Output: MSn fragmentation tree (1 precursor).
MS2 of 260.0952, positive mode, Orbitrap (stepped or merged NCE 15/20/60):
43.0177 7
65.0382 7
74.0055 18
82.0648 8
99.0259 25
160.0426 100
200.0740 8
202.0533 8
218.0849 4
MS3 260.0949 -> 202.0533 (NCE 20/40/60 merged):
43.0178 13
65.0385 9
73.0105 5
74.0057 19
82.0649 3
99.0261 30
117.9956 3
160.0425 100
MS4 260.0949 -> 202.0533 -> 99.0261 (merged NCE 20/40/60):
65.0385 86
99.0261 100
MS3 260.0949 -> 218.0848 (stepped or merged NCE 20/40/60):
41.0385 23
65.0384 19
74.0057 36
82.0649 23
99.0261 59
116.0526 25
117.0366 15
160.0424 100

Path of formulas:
C11H18NO4S+ -(C3H6O)-> C8H12NO3S+ -(C3H5NO3)-> C5H7S+
C11H18NO4S+ -(C2H2O)-> C9H16NO3S+
Ion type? [M+H]+. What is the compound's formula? C11H17NO4S. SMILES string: C=CCOC(=O)N1CC(SC(C)=O)CC1CO.
